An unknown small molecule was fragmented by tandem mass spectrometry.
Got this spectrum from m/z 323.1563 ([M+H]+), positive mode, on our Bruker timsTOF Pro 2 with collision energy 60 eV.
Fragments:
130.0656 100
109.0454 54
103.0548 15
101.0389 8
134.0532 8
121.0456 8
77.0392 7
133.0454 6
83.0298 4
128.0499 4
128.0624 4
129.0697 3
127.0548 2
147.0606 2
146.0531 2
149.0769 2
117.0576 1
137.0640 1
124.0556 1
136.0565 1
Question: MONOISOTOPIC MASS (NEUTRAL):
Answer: 322.1481
Question: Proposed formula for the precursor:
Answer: C20H20FN2O+
Question: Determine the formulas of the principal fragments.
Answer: 130.0656 C9H8N+; 109.0454 C7H6F+; 103.0548 C8H7+
Question: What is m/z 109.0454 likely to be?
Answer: C7H6F+
Question: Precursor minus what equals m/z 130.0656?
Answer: C11H12FNO
Question: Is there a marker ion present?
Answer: 130.0656 = indolylmethyl (quinolinium); 109.0454 = fluorobenzyl
Question: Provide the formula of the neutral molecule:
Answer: C20H19FN2O
Question: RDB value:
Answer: 12
Question: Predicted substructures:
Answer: amide, benzene ring, indole, aryl fluoride
Question: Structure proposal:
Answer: c1ccc2c(CC(=O)NCC3(c4cccc(F)c4)CC3)c[nH]c2c1
